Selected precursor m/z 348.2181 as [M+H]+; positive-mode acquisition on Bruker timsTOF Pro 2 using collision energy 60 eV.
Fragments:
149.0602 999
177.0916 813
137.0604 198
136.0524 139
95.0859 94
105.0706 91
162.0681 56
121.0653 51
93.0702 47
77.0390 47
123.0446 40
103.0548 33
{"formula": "C20H29NO4", "groups": "amide, methoxy, benzene ring", "smiles": "COC1(CNC(=O)C(C)(C)c2ccc3c(c2)OCCO3)CCCCC1"}
